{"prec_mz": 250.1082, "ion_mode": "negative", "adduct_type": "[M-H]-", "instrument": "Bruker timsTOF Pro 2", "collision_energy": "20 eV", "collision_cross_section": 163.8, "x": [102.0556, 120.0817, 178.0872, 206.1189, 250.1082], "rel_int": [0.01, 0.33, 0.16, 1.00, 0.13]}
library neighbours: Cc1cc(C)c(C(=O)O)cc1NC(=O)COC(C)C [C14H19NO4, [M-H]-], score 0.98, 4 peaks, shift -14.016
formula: C13H17NO4
rdbe: 6
smiles: CCOCC(=O)Nc1cc(C(=O)O)c(C)cc1C
